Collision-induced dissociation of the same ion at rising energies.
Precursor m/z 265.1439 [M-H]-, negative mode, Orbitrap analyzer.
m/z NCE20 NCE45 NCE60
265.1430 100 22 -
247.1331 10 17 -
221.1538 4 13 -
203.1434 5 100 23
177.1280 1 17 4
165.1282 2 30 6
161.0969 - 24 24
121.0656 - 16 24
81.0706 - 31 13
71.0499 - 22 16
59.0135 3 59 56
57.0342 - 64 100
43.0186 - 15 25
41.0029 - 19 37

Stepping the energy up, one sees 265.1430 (C15H21O4-) lose its lead to 57.0342 (C3H5O-).
1. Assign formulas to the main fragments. 247.1331 C15H19O3-, 221.1538 C14H21O2-, 203.1434 C14H19O-, 177.1280 C12H17O-, 165.1282 C11H17O-, 161.0969 C11H13O-, 121.0656 C8H9O-, 81.0706 C6H9-
2. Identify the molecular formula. C15H22O4
3. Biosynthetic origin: Terpenoids; Sesquiterpenoids
4. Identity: Cyperanic acid
5. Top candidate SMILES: C1C(C(=C)C(=O)O)CCC2(C)CCC(O)C12C(C)=O
